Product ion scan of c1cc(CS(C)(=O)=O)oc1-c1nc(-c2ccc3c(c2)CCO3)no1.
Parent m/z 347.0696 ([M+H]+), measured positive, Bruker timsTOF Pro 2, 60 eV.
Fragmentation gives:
77.0392 : 36 <C6H5+> / 117.0697 : 63 / 127.0547 : 100 / 131.0869 : 41 / 137.0166 : 7 / 145.0641 : 65 / 145.0716 : 60 / 173.0961 : 45 / 205.0984 : 6
CCS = 197.5
